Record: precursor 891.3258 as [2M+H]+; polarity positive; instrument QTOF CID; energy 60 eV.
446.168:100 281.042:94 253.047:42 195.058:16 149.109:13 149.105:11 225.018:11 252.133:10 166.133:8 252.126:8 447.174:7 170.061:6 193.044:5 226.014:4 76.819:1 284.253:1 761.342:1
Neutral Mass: 445.1606
Formula: C21H27N5O2S2
Rdbe: 11
Smiles: Cc1sc2nc(CSC(C)C(=O)N3CCCCC3c3cnn(C)c3)[nH]c(=O)c2c1C
